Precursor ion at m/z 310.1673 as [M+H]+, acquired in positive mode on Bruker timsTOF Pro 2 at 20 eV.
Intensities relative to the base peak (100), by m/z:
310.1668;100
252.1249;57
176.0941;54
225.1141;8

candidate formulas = C9H21ClFN9 (+2.5 ppm), C13H27NO5S (-3.1 ppm), C17H19N5O (+3.4 ppm); 20 CHNOPSFCl formulas within 10 ppm
formula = C17H19N5O
fragments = 252.1249 C14H14N5+; 176.0941 C8H10N5+
smiles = Cc1ccccc1C1CN(c2nccn3cnnc23)C(C)CO1
